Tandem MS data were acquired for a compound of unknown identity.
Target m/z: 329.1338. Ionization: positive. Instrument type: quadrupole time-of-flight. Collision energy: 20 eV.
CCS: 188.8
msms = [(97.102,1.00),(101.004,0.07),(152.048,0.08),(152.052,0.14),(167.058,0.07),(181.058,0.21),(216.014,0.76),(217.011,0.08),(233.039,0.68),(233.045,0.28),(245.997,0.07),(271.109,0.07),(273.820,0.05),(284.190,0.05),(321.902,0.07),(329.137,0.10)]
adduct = [M+H]+
formula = C15H21FN2O3S
groups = amide; sulfonamide; benzene ring; aryl fluoride
smiles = CC(=O)Nc1cc(S(=O)(=O)NCC2(C)CCCC2)ccc1F
